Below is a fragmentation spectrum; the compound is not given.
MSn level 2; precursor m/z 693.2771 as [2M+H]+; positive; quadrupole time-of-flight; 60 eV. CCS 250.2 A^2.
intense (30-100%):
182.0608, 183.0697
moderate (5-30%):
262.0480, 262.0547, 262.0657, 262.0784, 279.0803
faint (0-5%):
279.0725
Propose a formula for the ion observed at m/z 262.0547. C13H12NO3S+. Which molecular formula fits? C18H22N2O3S. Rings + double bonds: 9. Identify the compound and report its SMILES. CC(NCc1cccnc1Oc1cccc(S(C)(=O)=O)c1)C1CC1.
